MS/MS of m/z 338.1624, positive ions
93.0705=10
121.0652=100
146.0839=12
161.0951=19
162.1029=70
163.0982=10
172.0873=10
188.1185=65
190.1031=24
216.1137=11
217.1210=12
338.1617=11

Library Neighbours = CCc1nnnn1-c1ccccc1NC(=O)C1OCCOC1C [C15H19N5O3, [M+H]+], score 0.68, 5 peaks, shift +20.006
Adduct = [M+H]+
Candidate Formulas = C11H24F4N3O2P (+2.7 ppm), C9H21FN9O2P (+3.4 ppm), C18H19N5O2 (+3.7 ppm), C18H27NOS2 (+5.1 ppm); 35 CHNOPSFCl formulas within 10 ppm
Formula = C18H19N5O2
Precursor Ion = C18H20N5O2+
Groups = amide, benzene ring
Smiles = c1(CC)nnnn1-c1ccccc1NC(=O)C(C)Oc1ccccc1
Name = N-[2-(5-ethyl-1H-1,2,3,4-tetrazol-1-yl)phenyl]-2-phenoxypropanamide
Instrument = Bruker timsTOF Pro 2
Collision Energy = 20 eV
